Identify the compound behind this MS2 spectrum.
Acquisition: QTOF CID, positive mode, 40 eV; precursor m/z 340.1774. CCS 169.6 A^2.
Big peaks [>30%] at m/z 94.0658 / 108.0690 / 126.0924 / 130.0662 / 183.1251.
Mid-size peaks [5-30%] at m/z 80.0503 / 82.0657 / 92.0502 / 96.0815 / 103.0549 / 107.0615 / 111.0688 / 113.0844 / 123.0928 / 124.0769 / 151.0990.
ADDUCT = [M+H]+
FORMULA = C18H21N5O2
SMILES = COC1CN(C(=O)CCc2ccc(C#N)cc2)CC1c1cn(C)nn1
NAME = 4-{3-[(3S,4S)-3-methoxy-4-(1-methyl-1H-1,2,3-triazol-4-yl)pyrrolidin-1-yl]-3-oxopropyl}benzonitrile
